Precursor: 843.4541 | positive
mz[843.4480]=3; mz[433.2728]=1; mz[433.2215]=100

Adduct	[2M+Na]+
Formula	C23H30N4O3
Fragments	433.2215 C23H30N4NaO3+
Instrument	Bruker timsTOF Pro 2
Collision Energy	20 eV
Ccs	270.4
